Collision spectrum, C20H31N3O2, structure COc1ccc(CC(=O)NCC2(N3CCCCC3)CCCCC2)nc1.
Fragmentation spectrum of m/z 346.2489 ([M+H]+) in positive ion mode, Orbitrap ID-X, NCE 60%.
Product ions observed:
mz,intensity
67.0540,15
86.0962,78
94.0650,7
95.0853,54
112.1120,22
122.0600,17
124.0756,9
150.0550,100
